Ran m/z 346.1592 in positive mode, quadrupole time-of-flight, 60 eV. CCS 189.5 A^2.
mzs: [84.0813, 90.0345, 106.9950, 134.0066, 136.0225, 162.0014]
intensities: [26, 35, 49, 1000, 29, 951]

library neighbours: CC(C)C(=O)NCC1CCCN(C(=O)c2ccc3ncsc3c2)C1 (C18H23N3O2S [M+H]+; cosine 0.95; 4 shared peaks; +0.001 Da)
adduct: [M+H]+
neutral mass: 345.1511
formula: C18H23N3O2S
fragments: 162.0014 C8H4NOS+; 134.0066 C7H4NS+; 90.0345 C6H4N+
diagnostic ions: 84.0813 = tetrahydropyridinium (piperidine type)
rdbe: 9
smiles: CC(C)CC(=O)N1CCC(NC(=O)c2ccc3ncsc3c2)CC1
name: N-[1-(3-methylbutanoyl)piperidin-4-yl]-1,3-benzothiazole-6-carboxamide
